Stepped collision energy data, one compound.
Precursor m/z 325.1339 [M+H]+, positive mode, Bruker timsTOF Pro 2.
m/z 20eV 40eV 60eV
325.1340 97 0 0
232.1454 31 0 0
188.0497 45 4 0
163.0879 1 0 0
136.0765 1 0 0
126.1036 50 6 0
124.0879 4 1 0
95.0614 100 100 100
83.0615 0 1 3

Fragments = 126.1036 C6H12N3+; 95.0614 C5H7N2+
Formula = C14H20N4O3S
Smiles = CN(Cc1nccn1C)S(=O)(=O)N1CCCC1c1ccco1
